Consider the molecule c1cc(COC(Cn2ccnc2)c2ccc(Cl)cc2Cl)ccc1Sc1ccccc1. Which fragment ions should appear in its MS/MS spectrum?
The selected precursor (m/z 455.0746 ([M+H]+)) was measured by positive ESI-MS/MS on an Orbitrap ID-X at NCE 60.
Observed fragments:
199.058  100 C13H11S+,
167.086  12,
184.034  8 C12H8S+,
69.045  4 C3H5N2+,
165.070  3,
166.078  3
